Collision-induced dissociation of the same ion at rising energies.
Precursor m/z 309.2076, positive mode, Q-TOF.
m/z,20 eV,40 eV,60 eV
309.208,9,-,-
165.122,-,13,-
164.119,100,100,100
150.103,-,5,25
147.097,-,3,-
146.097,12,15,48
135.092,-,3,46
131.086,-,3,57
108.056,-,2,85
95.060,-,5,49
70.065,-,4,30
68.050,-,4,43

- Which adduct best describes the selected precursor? [M+H]+
- Formula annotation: C19H24N4
- What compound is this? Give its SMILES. Cc1ccc2c(c1)CCC2NCc1cnc(N2CCCC2)nc1
- Name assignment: 5-methyl-N-{[2-(pyrrolidin-1-yl)pyrimidin-5-yl]methyl}-2,3-dihydro-1H-inden-1-amine
